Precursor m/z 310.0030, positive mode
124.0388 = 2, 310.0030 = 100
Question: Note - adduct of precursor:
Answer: [M+H]+
Question: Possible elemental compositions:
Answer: C14H9Cl2NO3 (-0.7 ppm), C12H5ClFN3O4 (+1.5 ppm), C7H8ClF4N3O2S (-1.5 ppm), C7H10F3NO5S2 (+1.5 ppm); 31 CHNOPSFCl formulas within 5 ppm
Question: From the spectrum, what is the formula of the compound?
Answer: C14H9Cl2NO3
Question: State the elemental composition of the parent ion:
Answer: C14H10Cl2NO3+
Question: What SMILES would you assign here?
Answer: O=C(COC(=O)c1ccncc1)c1ccc(Cl)c(Cl)c1
Question: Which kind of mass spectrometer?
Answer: Orbitrap ID-X
Question: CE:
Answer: 20% (normalized)
